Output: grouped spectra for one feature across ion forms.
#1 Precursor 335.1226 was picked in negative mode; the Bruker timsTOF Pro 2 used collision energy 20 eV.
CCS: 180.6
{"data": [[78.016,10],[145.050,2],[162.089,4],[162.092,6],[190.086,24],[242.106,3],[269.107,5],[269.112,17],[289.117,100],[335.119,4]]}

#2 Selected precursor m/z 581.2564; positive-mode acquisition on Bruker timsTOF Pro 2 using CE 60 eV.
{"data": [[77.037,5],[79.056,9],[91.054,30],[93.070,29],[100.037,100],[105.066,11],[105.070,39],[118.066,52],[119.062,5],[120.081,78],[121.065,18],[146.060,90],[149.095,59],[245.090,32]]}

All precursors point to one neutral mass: 290.1244 from 335.1226 as [M+HCOO]-, 290.1246 from 581.2564 as [2M+H]+.
1. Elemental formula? C13H17F3N2O2
2. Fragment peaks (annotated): from the [M+HCOO]- precursor, 289.117 C13H16F3N2O2-; 190.086 C11H12NO2-; 162.092 C10H12NO-; 78.016 C2H2F2N-
3. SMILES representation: CCOCc1ccc(CNC(=O)NCC(F)(F)F)cc1
